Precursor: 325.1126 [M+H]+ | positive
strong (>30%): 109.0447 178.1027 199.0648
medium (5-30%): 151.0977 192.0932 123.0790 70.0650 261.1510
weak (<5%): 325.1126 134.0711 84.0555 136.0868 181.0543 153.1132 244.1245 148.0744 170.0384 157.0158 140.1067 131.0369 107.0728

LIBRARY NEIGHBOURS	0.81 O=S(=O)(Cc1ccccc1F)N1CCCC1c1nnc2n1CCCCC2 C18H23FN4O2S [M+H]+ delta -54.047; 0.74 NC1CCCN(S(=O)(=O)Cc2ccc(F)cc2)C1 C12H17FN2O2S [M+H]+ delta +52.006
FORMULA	C14H17FN4O2S
PRECURSOR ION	C14H18FN4O2S+
GROUPS	sulfonamide; benzene ring; pyrrolidine; aryl fluoride
SMILES	Cc1nc(C2CCCN2S(=O)(=O)Cc2cccc(F)c2)n[nH]1
NAME	3-{1-[(3-FLUOROPHENYL)METHANESULFONYL]PYRROLIDIN-2-YL}-5-METHYL-4H-1,2,4-TRIAZOLE
INSTRUMENT	Orbitrap ID-X
COLLISION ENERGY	NCE 30%
